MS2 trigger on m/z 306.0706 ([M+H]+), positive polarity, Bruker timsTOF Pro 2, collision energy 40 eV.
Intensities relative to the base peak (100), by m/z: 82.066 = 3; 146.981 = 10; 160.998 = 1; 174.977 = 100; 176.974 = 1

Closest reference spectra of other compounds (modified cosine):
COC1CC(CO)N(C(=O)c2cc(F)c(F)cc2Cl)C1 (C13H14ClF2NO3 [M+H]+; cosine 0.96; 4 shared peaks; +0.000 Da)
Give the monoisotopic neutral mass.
305.0630
State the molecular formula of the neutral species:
C13H14ClF2NO3
Major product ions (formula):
174.977 C7H2ClF2O+; 146.981 C6H2ClF2+
To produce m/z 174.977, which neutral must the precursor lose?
C6H13NO2
Annotated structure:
COC1CC(CO)N(C(=O)c2cc(F)c(Cl)cc2F)C1
